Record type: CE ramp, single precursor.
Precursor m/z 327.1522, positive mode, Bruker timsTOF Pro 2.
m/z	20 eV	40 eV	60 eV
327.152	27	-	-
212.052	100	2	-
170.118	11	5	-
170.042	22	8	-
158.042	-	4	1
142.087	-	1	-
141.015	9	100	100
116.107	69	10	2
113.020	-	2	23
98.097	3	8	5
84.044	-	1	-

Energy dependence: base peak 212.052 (C10H8F2NO2+) at low CE -> 141.015 (C7H3F2O+) at high CE.
Q: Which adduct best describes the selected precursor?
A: [M+H]+
Q: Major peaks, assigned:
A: 212.052 C10H8F2NO2+; 170.118 C9H16NO2+; 170.042 C8H6F2NO+; 141.015 C7H3F2O+; 116.107 C6H14NO+; 113.020 C6H3F2+
Q: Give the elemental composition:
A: C16H20F2N2O3
Q: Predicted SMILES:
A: CC1CN(C(=O)CCNC(=O)c2ccc(F)cc2F)CC(C)O1
